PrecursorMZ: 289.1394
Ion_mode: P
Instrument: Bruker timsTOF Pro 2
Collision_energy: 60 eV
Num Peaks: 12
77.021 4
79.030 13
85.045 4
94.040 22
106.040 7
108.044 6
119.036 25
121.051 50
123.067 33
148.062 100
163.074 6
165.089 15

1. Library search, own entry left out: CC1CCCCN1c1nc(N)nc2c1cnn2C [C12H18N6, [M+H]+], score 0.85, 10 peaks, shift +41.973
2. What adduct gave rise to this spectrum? [M+H]+
3. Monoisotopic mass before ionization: 288.1310
4. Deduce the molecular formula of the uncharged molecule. C11H15F3N6
5. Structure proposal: CCC(CC(F)(F)F)Nc1nc(N)c2cnn(C)c2n1
